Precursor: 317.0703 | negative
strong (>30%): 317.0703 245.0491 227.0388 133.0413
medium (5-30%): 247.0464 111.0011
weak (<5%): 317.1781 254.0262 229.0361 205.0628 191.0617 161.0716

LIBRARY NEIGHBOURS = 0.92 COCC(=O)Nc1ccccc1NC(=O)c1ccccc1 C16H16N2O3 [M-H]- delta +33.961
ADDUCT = [M-H]-
CANDIDATE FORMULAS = C16H15ClN2O3 (+1.4 ppm), C9H20ClN2O6P (+8.9 ppm), C10H13F2N6O2P (-9.4 ppm); 77 CHNOPSFCl formulas within 10 ppm
FORMULA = C16H15ClN2O3
PRECURSOR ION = C16H14ClN2O3-
FRAGMENTS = 245.0491 C13H10ClN2O-; 227.0388 C13H8ClN2-; 133.0413 C7H5N2O-
SMILES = COCC(=O)Nc1ccccc1NC(=O)c1ccc(Cl)cc1
INSTRUMENT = Bruker timsTOF Pro 2
COLLISION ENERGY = stepped 20/40/60 eV
CCS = 172.3
